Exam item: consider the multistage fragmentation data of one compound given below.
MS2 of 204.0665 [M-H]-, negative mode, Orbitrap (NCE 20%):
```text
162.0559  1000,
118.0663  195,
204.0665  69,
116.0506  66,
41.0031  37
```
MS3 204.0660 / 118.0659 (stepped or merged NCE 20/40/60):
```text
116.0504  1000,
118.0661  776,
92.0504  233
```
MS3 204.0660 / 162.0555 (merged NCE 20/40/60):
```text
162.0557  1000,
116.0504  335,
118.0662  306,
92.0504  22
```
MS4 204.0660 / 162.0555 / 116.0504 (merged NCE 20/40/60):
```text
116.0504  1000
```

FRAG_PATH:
C11H10NO3-, minus C3H2O3 gives C8H8N-
C11H10NO3-, minus C2H2O gives C9H8NO2-, minus CH2O2 gives C8H6N-
Q: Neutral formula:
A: C11H11NO3
Q: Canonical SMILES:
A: CC(=O)N1c2ccccc2CC1C(=O)O
